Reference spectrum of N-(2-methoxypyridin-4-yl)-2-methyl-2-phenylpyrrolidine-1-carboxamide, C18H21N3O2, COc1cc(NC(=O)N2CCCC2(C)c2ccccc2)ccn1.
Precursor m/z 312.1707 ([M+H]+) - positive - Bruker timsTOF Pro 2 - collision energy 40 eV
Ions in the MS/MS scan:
91.0551   7 C7H7+
93.0455   9 C5H5N2+
117.0707   21 C9H9+
119.0247   9 C6H3N2O+
125.0716   54 C6H9N2O+
145.1021   54 C11H13+
146.0982   28 C10H12N+
151.0511   100 C7H7N2O2+
Collision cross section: 173.7
